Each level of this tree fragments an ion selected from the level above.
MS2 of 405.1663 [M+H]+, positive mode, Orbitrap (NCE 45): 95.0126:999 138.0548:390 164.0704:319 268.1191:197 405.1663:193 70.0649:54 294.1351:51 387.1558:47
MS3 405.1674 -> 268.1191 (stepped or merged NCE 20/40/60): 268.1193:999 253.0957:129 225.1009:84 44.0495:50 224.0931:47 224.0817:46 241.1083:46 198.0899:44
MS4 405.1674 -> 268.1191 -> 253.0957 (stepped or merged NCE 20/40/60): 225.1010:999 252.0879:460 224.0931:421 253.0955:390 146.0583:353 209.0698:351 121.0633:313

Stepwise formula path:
C21H21N6O3+ -(C7H7NO2)-> C14H14N5O+ -(CH3)-> C13H11N5O+
1. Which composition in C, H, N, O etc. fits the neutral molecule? C21H20N6O3
2. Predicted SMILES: COc1ccc(-n2ncc3c(N4CCN(C(=O)c5ccco5)CC4)ncnc32)cc1
